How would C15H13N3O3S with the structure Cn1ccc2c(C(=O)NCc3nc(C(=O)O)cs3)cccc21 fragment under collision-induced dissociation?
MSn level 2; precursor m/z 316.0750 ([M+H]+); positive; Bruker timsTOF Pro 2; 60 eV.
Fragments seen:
{"mzs": [77.0380, 103.0554, 128.0492, 128.0564, 129.0569, 130.0656, 158.0557, 158.0590, 158.0632], "intensities": [29, 36, 10, 2, 3, 100, 2, 10, 2], "ann": ["C6H5+", "", "C9H6N+", "", "C9H7N+", "C9H8N+", "", "", ""]}
CCS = 172.2
